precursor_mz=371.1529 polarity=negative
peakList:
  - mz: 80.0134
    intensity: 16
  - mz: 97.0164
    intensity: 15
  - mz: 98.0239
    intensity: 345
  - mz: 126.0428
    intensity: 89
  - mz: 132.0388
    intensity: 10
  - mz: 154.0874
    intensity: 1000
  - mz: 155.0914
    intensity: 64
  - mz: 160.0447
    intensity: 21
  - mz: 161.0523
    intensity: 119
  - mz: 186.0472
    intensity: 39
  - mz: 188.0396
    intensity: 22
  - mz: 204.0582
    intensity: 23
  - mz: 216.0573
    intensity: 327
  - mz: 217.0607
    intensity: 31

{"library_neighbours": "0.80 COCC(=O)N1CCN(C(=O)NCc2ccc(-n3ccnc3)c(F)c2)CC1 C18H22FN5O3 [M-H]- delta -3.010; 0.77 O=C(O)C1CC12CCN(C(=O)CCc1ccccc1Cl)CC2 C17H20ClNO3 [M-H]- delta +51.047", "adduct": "[M-H]-", "candidate_formulas": "C19H21FN4O3 (+1.1 ppm), C16H22F6N2O (-9.3 ppm), C24H21FN2O (-9.7 ppm); 82 CHNOPSFCl formulas within 10 ppm", "formula": "C19H21FN4O3", "fragments": "216.0573 C11H7FN3O-, 186.0472 C10H5FN3-, 161.0523 C9H6FN2-, 154.0874 C8H12NO2-, 126.0428 C5H6N2O2-, 98.0239 C4H4NO2-", "smiles": "CC(C)(C)OCc1cc(CNC(=O)c2c[nH]nc2-c2ccc(F)cc2)no1", "instrument": "Bruker timsTOF Pro 2", "collision_energy": "40 eV", "ccs": "218.2"}
